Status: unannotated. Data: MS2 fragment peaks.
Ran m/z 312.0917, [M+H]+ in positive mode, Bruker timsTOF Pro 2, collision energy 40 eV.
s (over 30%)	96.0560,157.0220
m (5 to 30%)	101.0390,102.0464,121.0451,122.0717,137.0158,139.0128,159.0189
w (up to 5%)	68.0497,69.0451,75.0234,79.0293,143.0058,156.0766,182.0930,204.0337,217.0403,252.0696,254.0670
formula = C14H15ClFN3O2
groups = ester; methoxy; benzene ring; pyrazole; aryl fluoride; aryl chloride
smiles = COC(=O)Cn1ccc(NC(C)c2cccc(Cl)c2F)n1
